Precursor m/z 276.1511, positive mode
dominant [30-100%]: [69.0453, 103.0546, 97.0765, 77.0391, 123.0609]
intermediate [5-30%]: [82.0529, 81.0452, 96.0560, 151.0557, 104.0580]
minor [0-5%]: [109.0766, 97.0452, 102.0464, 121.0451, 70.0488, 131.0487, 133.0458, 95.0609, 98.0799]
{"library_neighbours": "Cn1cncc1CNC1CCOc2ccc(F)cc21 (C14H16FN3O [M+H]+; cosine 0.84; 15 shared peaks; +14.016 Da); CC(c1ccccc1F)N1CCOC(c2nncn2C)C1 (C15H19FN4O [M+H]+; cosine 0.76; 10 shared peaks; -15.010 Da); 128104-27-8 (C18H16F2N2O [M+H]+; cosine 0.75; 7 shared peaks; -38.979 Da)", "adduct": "[M+H]+", "candidate_formulas": "C17H22ClN (-0.9 ppm), C15H18FN3O (+1.6 ppm), C12H19F2N3O2 (-2.6 ppm), C18H17N3 (+5.7 ppm); 12 CHNOPSFCl formulas within 10 ppm", "formula": "C15H18FN3O", "groups": "secondary amine; benzene ring; imidazole; aryl fluoride", "smiles": "CCn1cncc1CNC1CCOc2c(F)cccc21", "instrument": "Bruker timsTOF Pro 2", "collision_energy": "60 eV", "ccs": "159.7"}
